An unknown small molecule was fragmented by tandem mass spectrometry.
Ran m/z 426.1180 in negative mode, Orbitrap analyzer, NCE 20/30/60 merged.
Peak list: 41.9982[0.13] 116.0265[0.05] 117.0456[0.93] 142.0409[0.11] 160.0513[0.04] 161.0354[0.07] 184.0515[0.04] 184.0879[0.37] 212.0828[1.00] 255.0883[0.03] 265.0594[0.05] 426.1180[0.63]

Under [M-H]-, neutral M equals 426.1180 + 1.0073 = 427.1253 Da.
105 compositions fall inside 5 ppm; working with C21H16F3N5O2 (-0.8 ppm; RDBE 15).
Proposed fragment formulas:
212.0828 C12H10N3O-, loss of C9H5F3N2O
184.0879 C11H10N3-, loss of C10H5F3N2O2
142.0409 C8H4N3-, loss of C13H11F3N2O2
117.0456 C7H5N2-, loss of C14H10F3N3O2
41.9982 CNO-, loss of C20H15F3N4O; cyanate
Cleaved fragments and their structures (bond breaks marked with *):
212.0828 *C1CCCN1C(=O)c1n[nH]c2ccccc12
117.0456 *c1n[nH]c2ccccc12
Solution: 3-(2-{3-[3-(TRIFLUOROMETHYL)PHENYL]-1,2,4-OXADIAZOL-5-YL}PYRROLIDINE-1-CARBONYL)-1H-INDAZOLE (C21H16F3N5O2), SMILES O=C(c1n[nH]c2ccccc12)N1CCCC1c1nc(-c2cccc(C(F)(F)F)c2)no1.
